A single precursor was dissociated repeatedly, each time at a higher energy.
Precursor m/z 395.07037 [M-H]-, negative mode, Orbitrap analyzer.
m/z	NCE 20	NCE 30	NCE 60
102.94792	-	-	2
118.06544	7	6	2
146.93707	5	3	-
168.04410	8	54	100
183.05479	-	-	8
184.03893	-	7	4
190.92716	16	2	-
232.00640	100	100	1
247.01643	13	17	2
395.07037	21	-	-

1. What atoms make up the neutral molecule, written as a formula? C20H16N2O5S
2. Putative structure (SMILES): O=C1Nc2ccc(S(=O)(=O)NC(Cc3ccccc3)C(=O)O)c3cccc1c23
